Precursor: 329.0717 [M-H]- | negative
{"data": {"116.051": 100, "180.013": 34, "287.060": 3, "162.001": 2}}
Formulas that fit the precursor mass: C15H14N4O3S (+1.0 ppm), C13H19N2O4PS (-4.1 ppm), C11H13F2N6O2P (-4.8 ppm), C12H15ClF4N2O2 (+9.6 ppm); 82 CHNOPSFCl formulas within 10 ppm
Provide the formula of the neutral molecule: C15H14N4O3S
Canonical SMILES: c1ccc(NS(=O)(=O)c2cc(C#N)ccc2C)c(NC(C)=O)n1
Which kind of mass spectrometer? Bruker timsTOF Pro 2
Energy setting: 40 eV
Collision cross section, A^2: 171.2
